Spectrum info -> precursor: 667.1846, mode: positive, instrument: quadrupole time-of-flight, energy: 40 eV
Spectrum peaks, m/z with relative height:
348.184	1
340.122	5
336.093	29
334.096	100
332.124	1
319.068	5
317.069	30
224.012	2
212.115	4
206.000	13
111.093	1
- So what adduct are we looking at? [2M+H]+
- Provide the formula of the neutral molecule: C16H16ClN3O3
- Assign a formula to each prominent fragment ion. 317.069 C16H14ClN2O3+
- Top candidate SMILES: CC1CN(C(=O)c2coc(-c3ccccc3Cl)n2)CC1C(N)=O
